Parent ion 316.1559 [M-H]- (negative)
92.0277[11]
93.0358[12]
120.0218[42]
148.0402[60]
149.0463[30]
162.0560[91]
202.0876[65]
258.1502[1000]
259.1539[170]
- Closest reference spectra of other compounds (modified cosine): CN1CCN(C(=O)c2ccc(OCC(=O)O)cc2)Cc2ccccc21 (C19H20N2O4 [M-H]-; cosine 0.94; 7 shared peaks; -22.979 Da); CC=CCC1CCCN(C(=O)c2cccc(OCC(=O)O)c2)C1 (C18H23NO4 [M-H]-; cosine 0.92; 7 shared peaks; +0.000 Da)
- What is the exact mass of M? 317.1627
- Which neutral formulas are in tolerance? C18H23NO4 (+1.5 ppm), C11H20F5N5 (-2.2 ppm), C19H19N5 (-2.7 ppm); 27 CHNOPSFCl formulas within 10 ppm
- Suggest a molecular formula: C18H23NO4
- SMILES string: CC=CCC1CCCN(C(=O)c2ccc(OCC(=O)O)cc2)C1
- MS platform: Bruker timsTOF Pro 2
- Energy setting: 40 eV
- CCS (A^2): 179.8
